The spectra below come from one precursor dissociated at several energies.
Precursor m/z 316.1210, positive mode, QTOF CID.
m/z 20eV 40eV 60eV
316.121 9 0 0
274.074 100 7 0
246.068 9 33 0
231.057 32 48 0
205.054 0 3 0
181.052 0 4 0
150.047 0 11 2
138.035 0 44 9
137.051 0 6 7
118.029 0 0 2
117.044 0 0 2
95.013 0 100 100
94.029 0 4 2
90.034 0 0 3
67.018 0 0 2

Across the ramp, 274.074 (C12H9FN5O2+) is the base peak at the low end and 95.013 (C5H3O2+) at the high end.
adduct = [M+H]+
fragments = 274.074 C12H9FN5O2+, 138.035 C7H5FNO+, 95.013 C5H3O2+
formula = C15H14FN5O2
smiles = CC(C)n1nnnc1-c1ccc(NC(=O)c2ccoc2)cc1F
